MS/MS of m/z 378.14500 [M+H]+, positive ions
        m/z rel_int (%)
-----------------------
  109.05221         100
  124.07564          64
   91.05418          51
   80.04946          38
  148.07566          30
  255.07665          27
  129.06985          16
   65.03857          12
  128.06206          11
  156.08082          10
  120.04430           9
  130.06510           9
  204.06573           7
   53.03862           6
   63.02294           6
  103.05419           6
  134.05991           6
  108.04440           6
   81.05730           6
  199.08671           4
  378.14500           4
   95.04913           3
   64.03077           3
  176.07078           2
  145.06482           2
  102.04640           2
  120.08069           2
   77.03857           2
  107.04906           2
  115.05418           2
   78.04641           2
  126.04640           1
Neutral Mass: 377.1376
Formula: C21H19N3O4
Fragments: 255.07665 C14H11N2O3+, 148.07566 C9H10NO+, 124.07564 C7H10NO+, 120.04430 C7H6NO+, 109.05221 C6H7NO+, 91.05418 C7H7+, 80.04946 C5H6N+, 65.03857 C5H5+
Class: Amino acids, peptides, and analogues
Smiles: CN1C(=O)C(NC(=O)c2cc(Cc3ccccc3)on2)COc2ccccc21
Instrument: Orbitrap ID-X, MSn scans merged into one pseudo-MS2
Collision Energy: stepped or merged NCE 20/30/40/60
